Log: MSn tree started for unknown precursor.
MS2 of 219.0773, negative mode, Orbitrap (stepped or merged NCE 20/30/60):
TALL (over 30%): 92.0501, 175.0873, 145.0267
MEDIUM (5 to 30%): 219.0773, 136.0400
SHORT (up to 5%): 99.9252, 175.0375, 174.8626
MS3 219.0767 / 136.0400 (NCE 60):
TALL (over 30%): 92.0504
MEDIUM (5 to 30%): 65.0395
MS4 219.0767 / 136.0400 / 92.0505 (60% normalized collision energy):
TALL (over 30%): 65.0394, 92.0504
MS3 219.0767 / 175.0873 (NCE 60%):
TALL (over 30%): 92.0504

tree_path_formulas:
C11H11N2O3-, minus C4H5NO gives C7H6NO2-, minus CO2 gives C6H6N-
C11H11N2O3-, minus CO2 gives C10H11N2O-
Ionized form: [M-H]-
Formula: C11H12N2O3
Candidate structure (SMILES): O=C(Nc1ccc(C(=O)O)cc1)NC1CC1
